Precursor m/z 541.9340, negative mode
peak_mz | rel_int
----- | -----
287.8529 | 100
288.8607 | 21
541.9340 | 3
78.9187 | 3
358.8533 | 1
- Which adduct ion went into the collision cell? [M-H]-
- MolecularFormula: C22H15Br2N3O4
- Fragment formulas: 288.8607 C7H3Br2N2O-
- Product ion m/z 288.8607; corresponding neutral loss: C15H11NO3
- Chemical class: Benzenoids > Benzene and substituted derivatives > Diphenylethers
- Compound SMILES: O=C(NCc1ccc(Oc2ccccc2)cc1)c1nc(-c2cc(Br)c(O)c(Br)c2)no1
- Instrument: Orbitrap ID-X
- Collision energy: 30% (normalized)
